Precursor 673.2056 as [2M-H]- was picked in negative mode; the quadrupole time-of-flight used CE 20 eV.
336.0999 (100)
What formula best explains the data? C18H15N3O4. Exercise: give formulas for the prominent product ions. 336.0999 C18H14N3O4-.
